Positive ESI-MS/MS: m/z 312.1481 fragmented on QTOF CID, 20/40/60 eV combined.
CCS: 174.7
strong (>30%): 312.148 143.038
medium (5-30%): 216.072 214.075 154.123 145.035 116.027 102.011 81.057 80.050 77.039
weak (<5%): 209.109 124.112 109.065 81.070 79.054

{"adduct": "[M+H]+", "formula": "C15H22ClN3O2", "smiles": "Cc1nn(CC(=O)N2CCOC3CCCCC32)c(C)c1Cl"}
